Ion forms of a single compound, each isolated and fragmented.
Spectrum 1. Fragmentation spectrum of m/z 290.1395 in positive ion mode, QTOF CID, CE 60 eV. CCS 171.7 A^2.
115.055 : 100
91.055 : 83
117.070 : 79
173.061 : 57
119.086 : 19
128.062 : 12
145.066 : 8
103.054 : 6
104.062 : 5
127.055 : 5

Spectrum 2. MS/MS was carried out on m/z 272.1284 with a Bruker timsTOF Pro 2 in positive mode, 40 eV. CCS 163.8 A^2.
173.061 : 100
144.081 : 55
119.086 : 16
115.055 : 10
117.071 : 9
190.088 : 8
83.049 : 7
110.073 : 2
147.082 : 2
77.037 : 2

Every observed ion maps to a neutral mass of 289.1322 from 290.1395 as [M+H]+; 289.1317 from 272.1284 as [M+H-H2O]+.
Q: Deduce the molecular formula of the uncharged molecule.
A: C16H19NO4
Q: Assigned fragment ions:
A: from the [M+H-H2O]+ precursor, 173.061 C11H9O2+; 144.081 C10H10N+; 119.086 C9H11+; 117.071 C9H9+; 115.055 C9H7+
Q: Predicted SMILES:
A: O=C(NC1CC(O)C(O)C1)c1oc2c(C)cccc2c1C
